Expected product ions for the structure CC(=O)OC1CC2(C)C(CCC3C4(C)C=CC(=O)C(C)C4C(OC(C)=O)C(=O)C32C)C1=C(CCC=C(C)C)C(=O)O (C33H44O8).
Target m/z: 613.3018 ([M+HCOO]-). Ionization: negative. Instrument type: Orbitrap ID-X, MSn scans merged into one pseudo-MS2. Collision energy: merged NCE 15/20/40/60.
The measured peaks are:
low [≤ 5 %] at m/z 187.0758 [C12H11O2-], 373.2150, 481.2935 [C30H41O5-], 523.3026 [C32H43O6-], 525.2830 [C31H41O7-].
mid [5–30 %] at m/z 121.0657 [C8H9O-], 135.0813 [C9H11O-], 161.0605 [C10H9O2-], 217.1226 [C14H17O2-], 403.2618 [C28H35O2-], 507.2727 [C31H39O6-], 567.2940 [C33H43O8-].
high [> 30 %] at m/z 59.0135 [C2H3O2-].
